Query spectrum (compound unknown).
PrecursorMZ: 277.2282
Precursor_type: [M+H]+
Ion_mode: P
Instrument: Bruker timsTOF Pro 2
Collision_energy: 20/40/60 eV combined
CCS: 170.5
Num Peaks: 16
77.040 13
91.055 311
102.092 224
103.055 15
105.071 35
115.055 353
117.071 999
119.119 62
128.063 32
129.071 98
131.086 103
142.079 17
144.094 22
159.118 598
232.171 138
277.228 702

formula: C17H28N2O
groups: alcohol, secondary amine, tertiary amine, benzene ring
smiles: CN(C)CC(O)CNC1CC(c2ccccc2)C1(C)C
